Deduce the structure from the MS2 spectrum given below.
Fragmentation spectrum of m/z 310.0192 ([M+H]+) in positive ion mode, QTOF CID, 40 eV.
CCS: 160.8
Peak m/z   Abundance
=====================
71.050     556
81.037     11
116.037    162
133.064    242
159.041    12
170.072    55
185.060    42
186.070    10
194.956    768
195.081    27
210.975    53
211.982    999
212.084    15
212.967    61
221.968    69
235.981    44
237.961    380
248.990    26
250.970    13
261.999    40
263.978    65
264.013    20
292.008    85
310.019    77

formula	C12H12BrN3O2
smiles	O=C(Nc1cc(Br)c2cc[nH]c2n1)C1CCCO1
